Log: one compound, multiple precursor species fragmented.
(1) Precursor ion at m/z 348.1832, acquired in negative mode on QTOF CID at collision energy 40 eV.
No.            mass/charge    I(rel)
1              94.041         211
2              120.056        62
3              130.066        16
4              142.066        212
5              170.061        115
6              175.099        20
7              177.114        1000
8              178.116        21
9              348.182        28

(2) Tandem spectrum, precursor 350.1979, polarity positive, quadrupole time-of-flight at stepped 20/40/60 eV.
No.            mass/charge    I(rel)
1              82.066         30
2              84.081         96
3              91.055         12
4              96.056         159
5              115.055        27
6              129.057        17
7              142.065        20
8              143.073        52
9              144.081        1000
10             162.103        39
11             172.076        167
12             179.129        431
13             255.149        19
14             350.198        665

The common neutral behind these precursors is 349.1905 from 348.1832 as [M-H]-, 349.1906 from 350.1979 as [M+H]+.
MolecularFormula:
C20H23N5O
Top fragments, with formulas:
from the [M+H]+ precursor, 179.129 C9H15N4+, 172.076 C11H10NO+, 144.081 C10H10N+, 96.056 C4H6N3+, 84.081 C5H10N+
In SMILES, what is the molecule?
Cc1cccc2[nH]cc(CC(=O)N3CCC(Nc4cccnn4)CC3)c12
